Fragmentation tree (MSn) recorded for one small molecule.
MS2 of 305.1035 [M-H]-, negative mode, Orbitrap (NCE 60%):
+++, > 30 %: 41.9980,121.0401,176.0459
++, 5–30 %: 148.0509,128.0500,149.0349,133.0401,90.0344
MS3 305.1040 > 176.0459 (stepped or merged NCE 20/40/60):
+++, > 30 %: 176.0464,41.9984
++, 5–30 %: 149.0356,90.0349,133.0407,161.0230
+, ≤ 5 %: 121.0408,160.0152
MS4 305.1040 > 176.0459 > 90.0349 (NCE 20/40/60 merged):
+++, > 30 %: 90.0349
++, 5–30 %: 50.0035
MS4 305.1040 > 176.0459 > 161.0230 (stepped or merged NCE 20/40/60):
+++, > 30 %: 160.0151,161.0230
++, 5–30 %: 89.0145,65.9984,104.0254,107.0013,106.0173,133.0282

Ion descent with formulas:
C17H13N4O2- -(C9H7N)-> C8H6N3O2- -(CH3)-> C7H3N3O2-
FORMULA: C17H14N4O2
SMILES: O=C(c1cncc2ccccc12)N1CCc2c(nc[nH]c2=O)C1
NAME: 7-(isoquinoline-4-carbonyl)-3H,4H,5H,6H,7H,8H-pyrido[3,4-d]pyrimidin-4-one
